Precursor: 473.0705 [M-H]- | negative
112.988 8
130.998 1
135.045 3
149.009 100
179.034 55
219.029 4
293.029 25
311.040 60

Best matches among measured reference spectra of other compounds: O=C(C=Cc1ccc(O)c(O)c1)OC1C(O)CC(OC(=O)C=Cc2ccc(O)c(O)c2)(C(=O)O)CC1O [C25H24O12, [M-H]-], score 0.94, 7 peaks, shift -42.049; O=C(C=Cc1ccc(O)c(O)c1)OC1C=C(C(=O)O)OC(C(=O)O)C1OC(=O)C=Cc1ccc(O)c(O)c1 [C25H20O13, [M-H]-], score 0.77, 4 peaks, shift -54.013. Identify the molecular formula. C22H18O12. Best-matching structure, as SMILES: O=C(C=Cc1ccc(O)c(O)c1)OC(C(=O)O)C(OC(=O)C=Cc1ccc(O)c(O)c1)C(=O)O. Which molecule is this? Chicoric acid. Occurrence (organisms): Echinacea purpurea, Echinacea pallida, Echinacea angustifolia, Cichorium intybus and others. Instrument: Orbitrap ID-X. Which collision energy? NCE 20%.
